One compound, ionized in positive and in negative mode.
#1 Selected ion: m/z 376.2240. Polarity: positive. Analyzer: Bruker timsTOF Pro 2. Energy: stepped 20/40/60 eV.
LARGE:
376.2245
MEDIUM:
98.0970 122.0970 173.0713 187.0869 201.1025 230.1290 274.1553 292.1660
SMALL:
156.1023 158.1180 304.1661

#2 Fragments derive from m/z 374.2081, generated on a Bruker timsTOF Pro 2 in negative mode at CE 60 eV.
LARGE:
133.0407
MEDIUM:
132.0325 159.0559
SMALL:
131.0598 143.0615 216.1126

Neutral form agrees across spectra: 375.2167 from 376.2240 as [M+H]+; 375.2154 from 374.2081 as [M-H]-.
1. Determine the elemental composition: C20H29N3O4
2. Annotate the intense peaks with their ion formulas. from the [M-H]- precursor, 216.1126 C12H14N3O-, 159.0559 C9H7N2O-, 133.0407 C7H5N2O-, 132.0325 C7H4N2O-
3. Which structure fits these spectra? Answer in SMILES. O=c1[nH]c2ccccc2n1C1CCN(CC(O)COC2CCOCC2)CC1
